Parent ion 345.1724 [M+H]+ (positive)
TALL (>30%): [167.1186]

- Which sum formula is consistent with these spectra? C18H21FN4O2
- Which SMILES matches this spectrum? O=C(CN1CCCC1c1nc(Cc2ccc(F)cc2)no1)NC1CC1
- Instrument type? Bruker timsTOF Pro 2
- Collision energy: 20 eV
- CCS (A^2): 178.8
